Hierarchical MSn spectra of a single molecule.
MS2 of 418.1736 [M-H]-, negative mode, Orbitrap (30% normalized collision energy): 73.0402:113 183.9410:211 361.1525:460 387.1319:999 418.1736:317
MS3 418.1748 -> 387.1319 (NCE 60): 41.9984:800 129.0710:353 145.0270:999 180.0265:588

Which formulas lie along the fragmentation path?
C22H23F3N3O2- -(CH5N)-> C21H18F3N2O2-
From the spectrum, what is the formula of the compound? C22H24F3N3O2
SMILES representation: CNC(=O)N1CCCC(c2cccc(C(=O)NCc3ccc(C(F)(F)F)cc3)c2)C1
Compound: N-METHYL-3-[3-({[4-(TRIFLUOROMETHYL)PHENYL]METHYL}CARBAMOYL)PHENYL]PIPERIDINE-1-CARBOXAMIDE
